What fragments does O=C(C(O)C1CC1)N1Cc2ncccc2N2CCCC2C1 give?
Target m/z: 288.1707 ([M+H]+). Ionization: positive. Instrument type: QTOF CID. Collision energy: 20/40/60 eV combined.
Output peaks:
270.161 100 "C16H20N3O+"
288.171 52 "C16H22N3O2+"
216.114 51 "C12H14N3O+"
159.092 32 "C10H11N2+"
173.107 28 "C11H13N2+"
190.135 22 "C11H16N3+"
188.119 16 "C11H14N3+"
131.063 11
157.077 10 "C10H9N2+"
145.075 8 "C9H9N2+"
158.084 8 "C10H10N2+"
119.061 8 "C7H7N2+"
171.092 7 "C11H11N2+"
92.050 7 "C6H6N+"
161.108 7 "C10H13N2+"
242.166 3 "C15H20N3+"
117.058 3 "C8H7N+"
130.066 3 "C9H8N+"
